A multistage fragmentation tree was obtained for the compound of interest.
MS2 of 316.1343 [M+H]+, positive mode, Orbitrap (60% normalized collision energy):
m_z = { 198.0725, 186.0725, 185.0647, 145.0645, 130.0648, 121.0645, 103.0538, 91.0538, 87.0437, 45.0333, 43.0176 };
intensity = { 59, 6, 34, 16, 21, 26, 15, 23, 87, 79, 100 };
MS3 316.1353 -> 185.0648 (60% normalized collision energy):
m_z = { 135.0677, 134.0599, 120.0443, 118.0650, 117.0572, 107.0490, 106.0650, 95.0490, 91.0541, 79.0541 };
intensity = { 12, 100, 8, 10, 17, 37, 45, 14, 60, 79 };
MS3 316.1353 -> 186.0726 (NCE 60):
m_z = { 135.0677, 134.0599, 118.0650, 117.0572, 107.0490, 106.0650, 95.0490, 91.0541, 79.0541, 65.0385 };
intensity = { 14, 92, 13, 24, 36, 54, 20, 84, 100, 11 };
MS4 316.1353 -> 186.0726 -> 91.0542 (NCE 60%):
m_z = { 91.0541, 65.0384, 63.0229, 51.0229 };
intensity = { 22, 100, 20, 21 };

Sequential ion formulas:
C15H20F2NO4+ -(C6H11O3)-> C9H9F2NO+
C15H20F2NO4+ -(C6H10O3)-> C9H10F2NO+ -(C2H3F2NO)-> C7H7+
1. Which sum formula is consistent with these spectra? C15H19F2NO4
2. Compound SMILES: O=C(O)CCCN1CCOC(c2ccc(OC(F)F)cc2)C1
